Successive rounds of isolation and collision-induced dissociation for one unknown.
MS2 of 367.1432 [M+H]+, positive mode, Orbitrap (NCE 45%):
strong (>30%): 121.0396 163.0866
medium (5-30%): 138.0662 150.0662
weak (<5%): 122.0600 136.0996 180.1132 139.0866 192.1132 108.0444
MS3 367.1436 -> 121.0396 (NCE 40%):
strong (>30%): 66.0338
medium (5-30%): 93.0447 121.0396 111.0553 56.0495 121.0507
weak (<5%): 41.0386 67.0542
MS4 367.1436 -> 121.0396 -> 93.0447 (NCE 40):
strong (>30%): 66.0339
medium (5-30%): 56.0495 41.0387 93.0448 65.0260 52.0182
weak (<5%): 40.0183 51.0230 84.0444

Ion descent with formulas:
C16H23N4O4S+ -(C10H18N2O3S)-> C6H5N2O+ -(CO)-> C5H5N2+
Composition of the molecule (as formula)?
C16H22N4O4S
Give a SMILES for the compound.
CC(C)Nc1ccc(C(=O)N2CC3(C2)C(C(N)=O)CCS3(=O)=O)cn1
